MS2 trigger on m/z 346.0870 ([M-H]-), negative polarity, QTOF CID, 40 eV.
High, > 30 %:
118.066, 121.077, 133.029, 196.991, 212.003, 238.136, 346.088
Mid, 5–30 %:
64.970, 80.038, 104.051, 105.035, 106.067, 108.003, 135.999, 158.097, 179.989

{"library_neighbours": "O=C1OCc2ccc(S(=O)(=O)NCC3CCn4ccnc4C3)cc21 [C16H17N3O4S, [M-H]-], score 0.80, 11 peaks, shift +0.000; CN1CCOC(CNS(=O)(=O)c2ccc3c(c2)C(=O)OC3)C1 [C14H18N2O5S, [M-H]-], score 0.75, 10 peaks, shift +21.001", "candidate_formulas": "C16H17N3O4S (+0.9 ppm), C13H21ClF3NO2S (+2.6 ppm), C12H16F2N5O3P (-4.6 ppm), C9H20ClFN5O4P (+5.0 ppm), C11H15ClFN7O3 (+9.7 ppm); 85 CHNOPSFCl formulas within 10 ppm", "formula": "C16H17N3O4S", "rdbe": "10", "smiles": "c1(S(=O)(=O)NCC2CCc3nccn3C2)ccc2c(c1)C(=O)OC2"}
